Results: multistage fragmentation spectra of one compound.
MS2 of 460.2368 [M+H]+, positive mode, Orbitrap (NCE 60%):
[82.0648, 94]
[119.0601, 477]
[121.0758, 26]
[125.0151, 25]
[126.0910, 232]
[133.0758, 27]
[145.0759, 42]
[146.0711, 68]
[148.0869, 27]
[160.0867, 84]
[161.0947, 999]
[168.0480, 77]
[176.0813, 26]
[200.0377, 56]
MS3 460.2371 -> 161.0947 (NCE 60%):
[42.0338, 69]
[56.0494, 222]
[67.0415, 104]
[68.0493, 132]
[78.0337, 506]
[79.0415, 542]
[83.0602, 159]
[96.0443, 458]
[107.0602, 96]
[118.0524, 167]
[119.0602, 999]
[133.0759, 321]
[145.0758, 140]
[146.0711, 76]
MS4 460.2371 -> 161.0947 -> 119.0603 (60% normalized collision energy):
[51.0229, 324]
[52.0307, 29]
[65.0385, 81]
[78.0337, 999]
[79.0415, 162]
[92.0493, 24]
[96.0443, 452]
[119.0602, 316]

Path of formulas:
C23H34N5O3S+ -(C14H23N2O3S)-> C9H11N3+ -(C2H4N)-> C7H7N2+
{"formula": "C23H33N5O3S", "smiles": "Cc1c(C(=O)N2CCC(C)CC2)c(S(=O)(=O)N2CCN(c3ccccn3)CC2)c(C)n1C", "name": "1-(PYRIDIN-2-YL)-4-{[1,2,5-TRIMETHYL-4-(4-METHYLPIPERIDINE-1-CARBONYL)-1H-PYRROL-3-YL]SULFONYL}PIPERAZINE"}
